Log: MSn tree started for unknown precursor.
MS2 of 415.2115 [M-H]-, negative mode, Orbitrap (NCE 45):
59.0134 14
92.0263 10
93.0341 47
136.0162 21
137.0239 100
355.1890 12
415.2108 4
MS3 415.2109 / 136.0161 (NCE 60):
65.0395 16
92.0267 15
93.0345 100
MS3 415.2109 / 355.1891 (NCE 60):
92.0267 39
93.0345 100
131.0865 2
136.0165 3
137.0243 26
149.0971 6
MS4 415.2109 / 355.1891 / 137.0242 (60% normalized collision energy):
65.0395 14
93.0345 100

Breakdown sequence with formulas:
C24H31O6-, minus C17H27O3 gives C7H4O3-
C24H31O6-, minus C2H4O2 gives C22H27O4-, minus C15H22O gives C7H5O3-
- So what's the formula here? C24H32O6
- Chemotaxonomic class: Sesquiterpenoids
- Structure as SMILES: CC(=O)OC1CC(O)(C(C)C)C2C(OC(=O)c3ccc(O)cc3)CC(C)=CCC12C
- What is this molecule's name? 8-Daucene-2,4,6-triol, O-(4-Hydroxybenzoyl), 2-Ac
- In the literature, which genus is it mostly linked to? Ferula
